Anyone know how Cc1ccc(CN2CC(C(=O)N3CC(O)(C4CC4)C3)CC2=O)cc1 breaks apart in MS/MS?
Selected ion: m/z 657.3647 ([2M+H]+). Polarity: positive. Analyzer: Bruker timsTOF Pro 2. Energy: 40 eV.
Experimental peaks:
| mz | I(rel) | Annotation |
| ---: | ---: | ---: |
| 105.070 | 100 | C8H9+ |
| 225.124 | 14 | C11H17N2O3+ |
| 237.124 | 7 | C12H17N2O3+ |
| 329.187 | 92 | C19H25N2O3+ |
CCS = 259.7
